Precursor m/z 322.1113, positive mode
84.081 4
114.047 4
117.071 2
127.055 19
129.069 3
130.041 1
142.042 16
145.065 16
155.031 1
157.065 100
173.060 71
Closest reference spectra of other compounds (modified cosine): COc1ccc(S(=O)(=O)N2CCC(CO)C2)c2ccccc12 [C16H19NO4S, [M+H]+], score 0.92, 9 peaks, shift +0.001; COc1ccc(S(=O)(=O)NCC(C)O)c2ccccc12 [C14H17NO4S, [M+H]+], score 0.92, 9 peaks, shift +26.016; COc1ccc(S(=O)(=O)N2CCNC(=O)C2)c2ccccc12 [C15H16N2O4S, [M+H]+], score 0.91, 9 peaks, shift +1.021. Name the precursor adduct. [M+H]+. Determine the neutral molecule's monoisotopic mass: 321.1035. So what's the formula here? C16H19NO4S. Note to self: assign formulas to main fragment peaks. 157.065 C11H9O+, 145.065 C10H9O+, 142.042 C10H6O+, 129.069 C10H9+, 127.055 C10H7+, 114.047 C9H6+, 84.081 C5H10N+. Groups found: methoxy; sulfonamide; benzene ring. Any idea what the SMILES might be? COc1ccc(S(=O)(=O)NCC2CCCO2)c2ccccc12. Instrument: Bruker timsTOF Pro 2. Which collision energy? 40 eV. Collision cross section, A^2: 170.8.
